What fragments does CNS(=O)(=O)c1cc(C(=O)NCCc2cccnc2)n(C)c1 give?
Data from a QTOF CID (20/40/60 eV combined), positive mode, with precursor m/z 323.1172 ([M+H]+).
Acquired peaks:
mz: 323.1182,106.0655,292.0755,135.0923,93.0575,107.0369,244.1084,108.0443,78.0340,108.0688,110.0241,230.1295,149.0715,124.0396,77.0390,294.0745,201.1019,199.0876,92.0498,158.0969
INTENSITY: 100,77,56,32,24,17,13,10,8,8,7,5,5,5,4,4,4,4,4,3
